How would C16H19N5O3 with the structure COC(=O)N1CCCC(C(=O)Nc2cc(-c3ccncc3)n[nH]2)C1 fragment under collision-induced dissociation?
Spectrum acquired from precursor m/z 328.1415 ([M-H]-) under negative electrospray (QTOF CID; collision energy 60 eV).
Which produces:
big peaks: 159.068 185.048 | mid-size peaks: 102.035 158.060 169.051 171.068 | small peaks: 78.034 129.044 144.055 158.057 209.083 237.081 238.085
